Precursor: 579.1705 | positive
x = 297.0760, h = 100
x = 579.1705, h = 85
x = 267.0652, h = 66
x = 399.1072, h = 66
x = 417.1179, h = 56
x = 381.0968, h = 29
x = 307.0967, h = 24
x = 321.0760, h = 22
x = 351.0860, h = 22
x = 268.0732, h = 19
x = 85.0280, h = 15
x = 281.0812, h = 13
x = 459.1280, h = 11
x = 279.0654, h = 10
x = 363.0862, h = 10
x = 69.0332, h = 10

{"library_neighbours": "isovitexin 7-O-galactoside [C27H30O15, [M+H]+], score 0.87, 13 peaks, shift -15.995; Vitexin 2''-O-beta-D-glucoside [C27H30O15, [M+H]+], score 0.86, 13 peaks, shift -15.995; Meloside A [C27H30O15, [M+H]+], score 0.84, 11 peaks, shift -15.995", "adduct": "[M+H]+", "candidate_formulas": "C26H37Cl2F5S2 (-0.3 ppm), C27H30O14 (-0.6 ppm), C32H26N4O5S (+1.4 ppm); 405 CHNOPSFCl formulas within 5 ppm", "formula": "C27H30O14", "precursor_ion": "C27H31O14+", "neutral_losses": "C6H10O5 (an anhydrohexose) to 417.1179, C6H12O6 (a hexose) to 399.1072", "class": "Isoflavonoids", "smiles": "O=c1c(-c2ccc(OC3OC(CO)C(O)C(O)C3O)cc2)coc2c(C3OC(CO)C(O)C(O)C3O)c(O)ccc12", "instrument": "Orbitrap ID-X", "collision_energy": "stepped or merged NCE 20/30/60"}
